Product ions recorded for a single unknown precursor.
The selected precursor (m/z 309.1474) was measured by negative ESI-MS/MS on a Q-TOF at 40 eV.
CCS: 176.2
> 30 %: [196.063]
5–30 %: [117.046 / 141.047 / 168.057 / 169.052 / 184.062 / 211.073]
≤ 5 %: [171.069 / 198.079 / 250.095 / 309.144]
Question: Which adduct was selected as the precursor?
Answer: [M-H]-
Question: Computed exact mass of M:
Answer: 310.1542
Question: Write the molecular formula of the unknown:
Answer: C16H18N6O
Question: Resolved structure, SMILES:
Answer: CC1COC(CNc2ccc3nnc(-c4cccnc4)n3n2)C1
